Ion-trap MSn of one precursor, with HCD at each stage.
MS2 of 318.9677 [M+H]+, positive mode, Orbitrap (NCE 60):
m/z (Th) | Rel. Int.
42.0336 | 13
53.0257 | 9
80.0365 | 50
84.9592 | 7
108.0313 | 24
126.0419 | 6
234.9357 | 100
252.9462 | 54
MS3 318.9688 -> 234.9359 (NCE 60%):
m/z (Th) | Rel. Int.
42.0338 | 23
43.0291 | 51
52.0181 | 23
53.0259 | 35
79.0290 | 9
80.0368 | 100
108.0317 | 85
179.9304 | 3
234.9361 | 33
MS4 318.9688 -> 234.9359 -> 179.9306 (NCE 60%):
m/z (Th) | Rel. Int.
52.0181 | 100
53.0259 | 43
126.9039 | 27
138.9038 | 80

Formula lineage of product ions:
C8H8IN4O2+ -(C3H4N2O)-> C5H4IN2O+ -(C2HNO)-> C3H3IN+
Formula: C8H7IN4O2
Translate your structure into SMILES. Cn1cc(I)c(C(=O)Nc2ccon2)n1
Any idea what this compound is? 4-iodo-N-(3-isoxazolyl)-1-methyl-1H-pyrazole-3-carboxamide
